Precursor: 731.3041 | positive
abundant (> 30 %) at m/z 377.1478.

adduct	[2M+Na]+
neutral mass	354.1580
formula	C20H22N2O4
instrument	Bruker timsTOF Pro 2
collision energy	stepped 20/40/60 eV
ccs	266.6
